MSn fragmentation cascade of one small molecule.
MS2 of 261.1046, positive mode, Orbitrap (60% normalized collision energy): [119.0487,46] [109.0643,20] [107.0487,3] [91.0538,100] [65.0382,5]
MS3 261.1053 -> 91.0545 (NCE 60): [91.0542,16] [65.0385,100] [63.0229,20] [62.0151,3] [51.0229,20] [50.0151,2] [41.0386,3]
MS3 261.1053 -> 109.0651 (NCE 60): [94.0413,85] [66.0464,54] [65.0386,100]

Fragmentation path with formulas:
C14H17N2OS+ -(C7H10N2OS)-> C7H7+
What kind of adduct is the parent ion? [M+H]+
Formula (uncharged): C14H16N2OS
In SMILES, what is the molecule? Cc1ccccc1C(=O)Nc1ncc(C(C)C)s1
